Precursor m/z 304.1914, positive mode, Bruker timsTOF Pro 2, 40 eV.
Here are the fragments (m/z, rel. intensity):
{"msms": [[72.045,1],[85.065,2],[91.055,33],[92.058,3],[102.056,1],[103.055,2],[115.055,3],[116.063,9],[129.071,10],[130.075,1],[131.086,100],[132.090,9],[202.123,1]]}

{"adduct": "[M+H]+", "formula": "C18H25NO3", "smiles": "O=C(CCOC1CCOCC1)NC1CC(c2ccccc2)C1"}
